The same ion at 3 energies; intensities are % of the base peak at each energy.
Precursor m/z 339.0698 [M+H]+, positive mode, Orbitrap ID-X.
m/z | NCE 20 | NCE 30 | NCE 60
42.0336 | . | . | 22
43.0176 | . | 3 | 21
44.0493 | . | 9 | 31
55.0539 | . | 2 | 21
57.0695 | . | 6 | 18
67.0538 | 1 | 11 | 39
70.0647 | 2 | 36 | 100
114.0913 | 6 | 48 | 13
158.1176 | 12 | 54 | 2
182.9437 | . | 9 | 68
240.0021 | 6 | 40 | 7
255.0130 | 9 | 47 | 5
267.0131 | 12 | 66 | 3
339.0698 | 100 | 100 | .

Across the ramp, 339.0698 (C15H20BrN2O2+) is the base peak at the low end and 70.0647 (C4H8N+) at the high end.
1. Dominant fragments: 267.0131 C11H12BrN2O+, 255.0130 C10H12BrN2O+, 240.0021 C10H11BrNO+, 182.9437 C7H4BrO+, 114.0913 C6H12NO+, 70.0647 C4H8N+, 67.0538 C5H7+, 57.0695 C4H9+
2. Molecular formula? C15H19BrN2O2
3. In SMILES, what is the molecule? O=C(NC1CN(C2CCOCC2)C1)c1cccc(Br)c1
4. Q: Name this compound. 3-bromo-N-[1-(oxan-4-yl)azetidin-3-yl]benzamide
